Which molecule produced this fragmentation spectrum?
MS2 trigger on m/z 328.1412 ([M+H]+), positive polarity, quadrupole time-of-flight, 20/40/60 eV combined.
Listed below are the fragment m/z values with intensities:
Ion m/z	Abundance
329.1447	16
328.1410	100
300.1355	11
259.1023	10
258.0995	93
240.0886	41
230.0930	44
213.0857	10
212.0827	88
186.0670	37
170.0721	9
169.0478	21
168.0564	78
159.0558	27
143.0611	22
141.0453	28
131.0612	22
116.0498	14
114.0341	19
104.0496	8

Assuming [M+H]+, what neutral mass results? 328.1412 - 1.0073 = 327.1339 Da.
Note: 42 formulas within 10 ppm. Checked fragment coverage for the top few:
C8H19ClFN9O2 +1.5 ppm, 53%
C16H17N5O3 +2.4 ppm, 92%
C11H18ClN9O +5.0 ppm, 70%
C10H18N9O2P +5.6 ppm, 83%
C11H15F2N9O -8.7 ppm, 60%
The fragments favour C16H17N5O3 (+2.4 ppm; RDBE 11).
Fragment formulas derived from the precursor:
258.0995 C12H12N5O2+, loss of C4H6O
240.0886 C12H10N5O+, loss of C4H8O2
Annotation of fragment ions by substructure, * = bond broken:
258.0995 *OCCn1cnc2c(nnn2-c2ccccc2)c1=O
240.0886 *CCn1cnc2c(nnn2-c2ccccc2)c1=O
It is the C16H17N5O3 compound drawn as O=c1c2nnn(-c3ccccc3)c2ncn1CCOC1CCOC1.
